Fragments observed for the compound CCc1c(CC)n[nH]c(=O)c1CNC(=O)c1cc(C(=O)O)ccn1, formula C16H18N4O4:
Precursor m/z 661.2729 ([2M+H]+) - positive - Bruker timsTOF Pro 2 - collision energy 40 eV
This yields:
over 30%: 287.1506,331.1406. 5 to 30%: 165.1021,285.1359. up to 5%: 153.1037.
Collision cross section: 257.4
